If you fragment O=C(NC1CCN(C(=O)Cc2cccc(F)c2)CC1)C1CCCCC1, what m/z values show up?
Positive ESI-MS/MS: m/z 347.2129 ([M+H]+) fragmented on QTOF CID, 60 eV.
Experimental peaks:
{"peaks": [[83.030, 8], [83.086, 22, "C6H11+"], [84.082, 20, "C5H10N+"], [109.045, 100, "C7H6F+"]]}
